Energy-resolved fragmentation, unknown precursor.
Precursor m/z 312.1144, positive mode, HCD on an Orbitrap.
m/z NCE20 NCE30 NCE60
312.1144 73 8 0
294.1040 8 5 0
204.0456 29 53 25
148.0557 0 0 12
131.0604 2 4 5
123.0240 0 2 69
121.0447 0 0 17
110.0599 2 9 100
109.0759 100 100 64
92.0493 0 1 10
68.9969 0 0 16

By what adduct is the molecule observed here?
[M+H]+
What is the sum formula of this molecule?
C17H14FN3O2
Structure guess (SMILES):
O=C(Cc1cc(-c2ccccc2F)on1)NCc1ccccn1
